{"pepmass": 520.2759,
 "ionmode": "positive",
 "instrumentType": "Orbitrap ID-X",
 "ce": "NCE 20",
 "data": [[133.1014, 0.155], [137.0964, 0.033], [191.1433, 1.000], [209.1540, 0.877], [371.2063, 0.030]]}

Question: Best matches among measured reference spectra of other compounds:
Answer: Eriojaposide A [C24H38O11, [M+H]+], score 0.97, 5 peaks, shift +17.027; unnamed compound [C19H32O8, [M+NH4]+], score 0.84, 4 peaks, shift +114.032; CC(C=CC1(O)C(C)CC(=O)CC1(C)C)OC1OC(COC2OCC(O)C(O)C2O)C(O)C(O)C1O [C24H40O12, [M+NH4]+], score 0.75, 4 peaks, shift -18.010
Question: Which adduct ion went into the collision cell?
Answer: [M+NH4]+
Question: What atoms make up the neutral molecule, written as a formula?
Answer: C24H38O11
Question: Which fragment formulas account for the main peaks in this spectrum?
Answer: 209.1540 C13H21O2+; 191.1433 C13H19O+; 137.0964 C9H13O+; 133.1014 C10H13+
Question: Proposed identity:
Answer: Salvionoside B
Question: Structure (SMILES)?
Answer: CC1=CC(=O)CC(C)(C)C1C=CC(C)OC1OC(CO)C(O)C(O)C1OC1OCC(O)(CO)C1O
Question: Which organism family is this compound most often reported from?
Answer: Fabaceae
